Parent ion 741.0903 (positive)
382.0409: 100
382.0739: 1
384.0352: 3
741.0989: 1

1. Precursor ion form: [2M+Na]+
2. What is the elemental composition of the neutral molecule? C15H13N5O2S2
3. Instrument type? Bruker timsTOF Pro 2
4. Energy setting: 20 eV
5. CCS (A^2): 259.0
